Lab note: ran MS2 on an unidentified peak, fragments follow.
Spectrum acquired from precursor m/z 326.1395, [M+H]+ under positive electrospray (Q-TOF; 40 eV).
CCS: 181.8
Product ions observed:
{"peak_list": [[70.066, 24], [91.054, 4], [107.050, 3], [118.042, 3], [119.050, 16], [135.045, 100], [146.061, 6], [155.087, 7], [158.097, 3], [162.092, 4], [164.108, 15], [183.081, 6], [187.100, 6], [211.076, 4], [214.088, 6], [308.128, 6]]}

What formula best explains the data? C19H19NO4. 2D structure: O=C(O)c1cccc(CC(=O)N2CCC(Oc3ccccc3)C2)c1. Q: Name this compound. 3-[2-oxo-2-(3-phenoxypyrrolidin-1-yl)ethyl]benzoic acid.
